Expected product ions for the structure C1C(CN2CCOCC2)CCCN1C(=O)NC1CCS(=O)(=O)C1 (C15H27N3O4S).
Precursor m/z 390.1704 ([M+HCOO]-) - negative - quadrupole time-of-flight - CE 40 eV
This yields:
M/Z          rel. int.    ion
63.9636      65           O2S-
78.9862      999          CH3O2S-
226.1567     21           C11H20N3O2-
252.1721     252          C13H22N3O2-
280.2006     37           C15H26N3O2-
344.1647     314          C15H26N3O4S-
Ion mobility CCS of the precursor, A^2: 193.9
